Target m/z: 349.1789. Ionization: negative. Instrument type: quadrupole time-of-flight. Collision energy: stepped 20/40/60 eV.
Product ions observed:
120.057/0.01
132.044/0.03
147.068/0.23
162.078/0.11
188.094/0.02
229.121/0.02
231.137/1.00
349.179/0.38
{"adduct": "[M-H]-", "neutral_mass": "350.1855", "candidate_formulas": "C19H22N6O (+1.9 ppm), C24H24F2 (+4.5 ppm), C13H24F2N6O3 (-4.6 ppm), C16H32ClN2O2P (-8.0 ppm), C20H27FO4 (-9.0 ppm); 42 CHNOPSFCl formulas within 10 ppm", "formula": "C19H22N6O", "smiles": "CCc1nnc2ccc(NC3CCN(C(=O)Cc4ccccc4)C3)nn12"}
